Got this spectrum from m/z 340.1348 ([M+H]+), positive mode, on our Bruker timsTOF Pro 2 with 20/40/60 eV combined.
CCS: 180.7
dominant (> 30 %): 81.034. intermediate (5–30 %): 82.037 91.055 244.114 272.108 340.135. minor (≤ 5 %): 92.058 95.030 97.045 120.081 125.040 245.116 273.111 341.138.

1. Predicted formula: C20H18FNO3
2. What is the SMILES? O=C(COc1ccc(F)cc1)N(Cc1ccccc1)Cc1ccco1
